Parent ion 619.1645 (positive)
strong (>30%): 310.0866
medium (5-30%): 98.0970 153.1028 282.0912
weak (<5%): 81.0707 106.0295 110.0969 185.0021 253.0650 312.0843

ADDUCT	[2M+H]+
FORMULA	C13H15N3O4S
PRECURSOR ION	C26H31N6O8S2+
GROUPS	lactam; nitrile; sulfonamide; piperazine; furan
SMILES	C1CCCC2C1NC(=O)CN2S(=O)(=O)c1ccc(C#N)o1
INSTRUMENT	Bruker timsTOF Pro 2
COLLISION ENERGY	stepped 20/40/60 eV
CCS	230.6
